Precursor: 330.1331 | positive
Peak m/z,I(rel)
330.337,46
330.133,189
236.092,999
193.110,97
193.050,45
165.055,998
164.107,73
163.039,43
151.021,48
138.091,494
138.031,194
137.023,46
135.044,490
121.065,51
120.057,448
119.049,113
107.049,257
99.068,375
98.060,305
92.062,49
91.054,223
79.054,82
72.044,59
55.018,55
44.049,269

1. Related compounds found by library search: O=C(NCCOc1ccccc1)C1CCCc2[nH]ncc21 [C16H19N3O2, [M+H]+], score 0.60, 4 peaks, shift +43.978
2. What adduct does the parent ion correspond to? [M+H]+
3. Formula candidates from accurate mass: C10H23N3O7S (+0.5 ppm), C18H19NO5 (-1.5 ppm), C11H25ClN3O4P (-3.9 ppm); 24 CHNOPSFCl formulas within 5 ppm
4. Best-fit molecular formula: C18H19NO5
5. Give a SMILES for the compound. CC(Oc1ccc2c(c1)OCO2)C(=O)NCCOc1ccccc1
6. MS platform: Orbitrap ID-X
7. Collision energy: merged NCE 20/30/60
